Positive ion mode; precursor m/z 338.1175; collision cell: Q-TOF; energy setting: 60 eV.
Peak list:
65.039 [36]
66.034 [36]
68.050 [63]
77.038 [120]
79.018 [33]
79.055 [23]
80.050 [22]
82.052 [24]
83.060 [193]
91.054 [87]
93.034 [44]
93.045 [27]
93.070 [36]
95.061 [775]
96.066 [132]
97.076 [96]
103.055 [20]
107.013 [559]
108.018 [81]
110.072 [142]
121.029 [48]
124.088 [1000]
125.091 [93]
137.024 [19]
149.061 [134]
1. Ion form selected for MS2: [M+H]+
2. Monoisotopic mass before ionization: 337.1096
3. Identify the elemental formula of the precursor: C15H20N3O4S+
4. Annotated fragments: 124.088 C6H10N3+, 110.072 C5H8N3+, 107.013 C6H3O2+, 95.061 C5H7N2+, 83.060 C4H7N2+
5. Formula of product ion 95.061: C5H7N2+
6. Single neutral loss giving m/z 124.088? C9H10O4S
7. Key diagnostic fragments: 77.038 = phenyl
8. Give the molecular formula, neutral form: C15H19N3O4S
9. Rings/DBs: 8
10. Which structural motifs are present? sulfonamide; benzene ring; pyrazole
11. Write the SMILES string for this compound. CN(Cc1cnn(C)c1)S(=O)(=O)c1ccc2c(c1)OCCCO2
